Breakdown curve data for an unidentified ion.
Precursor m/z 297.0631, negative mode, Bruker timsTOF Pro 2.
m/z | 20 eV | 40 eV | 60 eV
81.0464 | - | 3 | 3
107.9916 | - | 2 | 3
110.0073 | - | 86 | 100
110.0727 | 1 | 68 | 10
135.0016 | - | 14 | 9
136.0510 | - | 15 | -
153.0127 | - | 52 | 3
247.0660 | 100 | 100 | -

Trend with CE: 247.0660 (C11H11N4OS-) dominant early, 110.0073 (C5H4NS-) dominant late.
Adduct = [M-H]-
Formula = C12H12F2N4OS
Smiles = O=C(NCCc1ncc[nH]1)c1cccnc1SC(F)F
